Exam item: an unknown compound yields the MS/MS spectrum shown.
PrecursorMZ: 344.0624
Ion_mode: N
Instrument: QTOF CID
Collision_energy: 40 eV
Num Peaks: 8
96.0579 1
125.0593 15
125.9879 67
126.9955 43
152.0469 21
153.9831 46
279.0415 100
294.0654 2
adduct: [M-H]-
neutral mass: 345.0692
precursor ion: C14H13ClF2N3O3-
fragments: 279.0415 C12H10ClN3O3-, 152.0469 C6H6N3O2-, 126.9955 C6H4ClO-
formula: C14H14ClF2N3O3
rdbe: 8
groups: amide, methoxy, benzene ring, pyrazole, aryl chloride
smiles: COc1c(NC(=O)c2cc(Cl)ccc2OC(F)F)c(C)nn1C
